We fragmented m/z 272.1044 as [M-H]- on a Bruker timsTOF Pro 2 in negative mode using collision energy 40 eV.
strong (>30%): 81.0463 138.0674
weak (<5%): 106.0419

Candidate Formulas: C6H17ClFN7O2 (+0.2 ppm), C14H15N3O3 (+1.2 ppm), C10H19F3NO2P (+4.1 ppm), C12H12FN7 (-7.9 ppm), C8H20ClN3O5 (+9.3 ppm); 25 CHNOPSFCl formulas within 10 ppm
Formula: C14H15N3O3
Smiles: c1(CN(C)C(=O)c2ccnn2C)ccc(C(=O)O)cc1
